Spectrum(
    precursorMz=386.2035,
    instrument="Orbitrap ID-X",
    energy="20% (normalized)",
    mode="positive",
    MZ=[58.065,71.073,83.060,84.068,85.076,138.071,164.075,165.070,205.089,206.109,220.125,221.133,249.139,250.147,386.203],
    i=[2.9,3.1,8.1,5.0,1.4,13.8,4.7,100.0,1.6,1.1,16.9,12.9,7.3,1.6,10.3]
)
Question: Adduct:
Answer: [M+H]+
Question: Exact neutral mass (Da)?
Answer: 385.1954
Question: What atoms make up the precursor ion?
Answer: C25H25FN3+
Question: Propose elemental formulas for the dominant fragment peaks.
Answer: 221.133 C17H17+, 220.125 C12H15FN3+, 165.070 C13H9+, 138.071 C8H9FN+, 83.060 C4H7N2+
Question: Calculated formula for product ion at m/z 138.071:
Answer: C8H9FN+
Question: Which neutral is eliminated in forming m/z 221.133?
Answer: C8H8FN3
Question: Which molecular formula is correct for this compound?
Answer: C25H24FN3
Question: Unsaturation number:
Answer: 15
Question: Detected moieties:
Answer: tertiary amine; benzene ring; piperazine; aryl fluoride
Question: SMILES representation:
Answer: CC(=NN1CCN(C2c3ccccc3-c3ccccc32)CC1)c1ccc(F)cc1
Question: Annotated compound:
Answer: 4-(9H-fluoren-9-yl)-N-[(1E)-1-(4-fluorophenyl)ethylidene]piperazin-1-amine
